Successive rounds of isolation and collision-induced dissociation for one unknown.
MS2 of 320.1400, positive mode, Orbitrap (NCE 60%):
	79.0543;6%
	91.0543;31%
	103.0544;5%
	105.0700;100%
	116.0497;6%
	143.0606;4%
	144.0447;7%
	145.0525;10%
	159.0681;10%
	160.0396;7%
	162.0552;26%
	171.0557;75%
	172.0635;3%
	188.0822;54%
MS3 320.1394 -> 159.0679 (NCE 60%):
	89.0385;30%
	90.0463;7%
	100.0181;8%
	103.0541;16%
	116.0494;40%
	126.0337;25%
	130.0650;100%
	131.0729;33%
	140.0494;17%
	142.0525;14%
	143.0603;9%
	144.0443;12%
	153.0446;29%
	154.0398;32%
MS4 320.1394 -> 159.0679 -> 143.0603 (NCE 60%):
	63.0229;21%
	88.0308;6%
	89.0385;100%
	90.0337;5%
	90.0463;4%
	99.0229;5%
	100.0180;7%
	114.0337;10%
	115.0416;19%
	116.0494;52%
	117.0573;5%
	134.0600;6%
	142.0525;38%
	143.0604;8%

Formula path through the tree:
C19H18N3O2+ -(C9H9N2O)-> C10H9NO+
adduct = [M+H]+
formula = C19H17N3O2
smiles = O=C(CCc1ccccc1)NN=Cc1ccc2cccc(O)c2n1
